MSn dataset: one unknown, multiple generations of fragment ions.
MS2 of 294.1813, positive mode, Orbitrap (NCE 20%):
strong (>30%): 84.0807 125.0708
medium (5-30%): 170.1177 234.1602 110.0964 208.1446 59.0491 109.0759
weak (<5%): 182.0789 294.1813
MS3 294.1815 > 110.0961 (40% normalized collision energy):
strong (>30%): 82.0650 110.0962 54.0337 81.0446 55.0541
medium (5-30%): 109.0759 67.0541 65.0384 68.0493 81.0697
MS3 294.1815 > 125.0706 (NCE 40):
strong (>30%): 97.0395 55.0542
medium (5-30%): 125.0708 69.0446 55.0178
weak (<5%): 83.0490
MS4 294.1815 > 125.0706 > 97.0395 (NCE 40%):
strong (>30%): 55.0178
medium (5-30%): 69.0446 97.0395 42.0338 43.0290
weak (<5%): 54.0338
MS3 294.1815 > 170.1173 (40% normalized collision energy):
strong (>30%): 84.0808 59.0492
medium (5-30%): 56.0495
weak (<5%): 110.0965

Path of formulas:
C15H24N3O3+ -(C8H12N2O3)-> C7H12N+
C15H24N3O3+ -(C9H15NO2)-> C6H9N2O+ -(C2H4)-> C4H5N2O+
C15H24N3O3+ -(C6H8N2O)-> C9H16NO2+
1. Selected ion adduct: [M+H]+
2. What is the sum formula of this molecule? C15H23N3O3
3. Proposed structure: COC(C)C(=O)N1CCCCC1c1nnc(C2CCC2)o1
